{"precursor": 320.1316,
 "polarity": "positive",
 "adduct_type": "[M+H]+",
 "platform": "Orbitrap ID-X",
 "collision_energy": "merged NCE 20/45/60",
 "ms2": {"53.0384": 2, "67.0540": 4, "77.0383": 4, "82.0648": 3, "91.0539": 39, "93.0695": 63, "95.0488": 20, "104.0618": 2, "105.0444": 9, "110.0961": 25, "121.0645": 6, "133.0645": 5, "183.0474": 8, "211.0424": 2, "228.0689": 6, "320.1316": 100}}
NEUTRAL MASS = 319.1242
PRECURSOR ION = C17H22NO3S+
DIAGNOSTIC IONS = 91.0539 = benzyl/tropylium; 77.0383 = phenyl
FORMULA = C17H21NO3S
SMILES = CS(=O)(=O)c1ccc(CCC(=O)N2C3C=CCC2CC3)cc1
